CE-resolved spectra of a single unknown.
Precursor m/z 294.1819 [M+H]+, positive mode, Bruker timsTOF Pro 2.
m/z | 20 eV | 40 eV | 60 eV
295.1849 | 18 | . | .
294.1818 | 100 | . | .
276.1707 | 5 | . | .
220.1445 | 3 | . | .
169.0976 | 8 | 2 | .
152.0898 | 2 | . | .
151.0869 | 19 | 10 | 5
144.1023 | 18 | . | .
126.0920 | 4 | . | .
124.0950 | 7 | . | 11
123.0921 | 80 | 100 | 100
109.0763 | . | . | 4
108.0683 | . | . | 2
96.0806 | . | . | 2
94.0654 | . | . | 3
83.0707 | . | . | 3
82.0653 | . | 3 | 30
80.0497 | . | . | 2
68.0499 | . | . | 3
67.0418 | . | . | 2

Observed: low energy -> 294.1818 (C15H24N3O3+) base peak; high energy -> 123.0921 (C7H11N2+) base peak.
1. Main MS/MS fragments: 151.0869 C8H11N2O+, 144.1023 C7H14NO2+, 123.0921 C7H11N2+, 82.0653 C5H8N+
2. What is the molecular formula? C15H23N3O3
3. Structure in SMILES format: Cc1nn(C)c(C)c1CC(=O)N(CC(C)C(=O)O)C1CC1
4. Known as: 3-[N-cyclopropyl-2-(1,3,5-trimethyl-1H-pyrazol-4-yl)acetamido]-2-methylpropanoic acid
